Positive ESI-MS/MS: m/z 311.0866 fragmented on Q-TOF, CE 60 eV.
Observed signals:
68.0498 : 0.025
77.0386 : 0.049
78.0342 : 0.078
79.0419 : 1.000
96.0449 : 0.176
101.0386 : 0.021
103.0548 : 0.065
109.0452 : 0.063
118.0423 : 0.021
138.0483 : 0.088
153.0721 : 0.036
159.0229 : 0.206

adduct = [M+H]+
candidate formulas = C9H18F3O6P (0.0 ppm), C14H15FN2O3S (+1.9 ppm), C15H16FO4P (+7.4 ppm); 65 CHNOPSFCl formulas within 10 ppm
formula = C14H15FN2O3S
fragments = 138.0483 C8H7FO+; 109.0452 C7H6F+; 79.0419 C5H5N+; 78.0342 C5H4N+; 77.0386 C6H5+
diagnostic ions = 109.0452 = fluorobenzyl; 77.0386 = phenyl
smiles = COc1ccc(C(C)NS(=O)(=O)c2cccnc2)cc1F
